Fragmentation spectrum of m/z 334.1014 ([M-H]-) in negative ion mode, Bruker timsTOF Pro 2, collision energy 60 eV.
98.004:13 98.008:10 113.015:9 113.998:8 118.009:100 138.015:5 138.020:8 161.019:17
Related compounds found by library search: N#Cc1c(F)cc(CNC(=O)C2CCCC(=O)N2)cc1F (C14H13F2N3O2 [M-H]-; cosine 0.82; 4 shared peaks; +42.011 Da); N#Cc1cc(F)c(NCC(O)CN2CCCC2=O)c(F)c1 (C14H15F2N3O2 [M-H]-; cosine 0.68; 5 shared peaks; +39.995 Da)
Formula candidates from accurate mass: C9H15F2N9OS (-0.5 ppm), C18H19ClFNO2 (-0.5 ppm), C11H18F5N3OS (-1.2 ppm), C16H15F2N3O3 (+1.6 ppm), C10H20ClF2N3O5 (+8.1 ppm); 67 CHNOPSFCl formulas within 10 ppm
Composition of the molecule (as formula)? C16H15F2N3O3
Annotated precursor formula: C16H14F2N3O3-
Note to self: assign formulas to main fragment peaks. 138.015 C7H2F2N-, 118.009 C7HFN-, 98.004 C7N-
Which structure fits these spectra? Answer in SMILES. C1C2COCCC2(C(N)=O)CN1C(=O)c1c(F)cc(C#N)cc1F
